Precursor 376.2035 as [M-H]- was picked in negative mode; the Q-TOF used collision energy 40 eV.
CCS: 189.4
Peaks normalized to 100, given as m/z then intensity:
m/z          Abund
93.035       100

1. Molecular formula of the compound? C23H27N3O2
2. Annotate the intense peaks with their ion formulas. 93.035 C6H5O-
3. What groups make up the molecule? amide; tertiary amine; benzene ring; indole; piperazine
4. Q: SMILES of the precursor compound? O=C(CCc1c[nH]c2ccccc12)N1CCN(CCOc2ccccc2)CC1
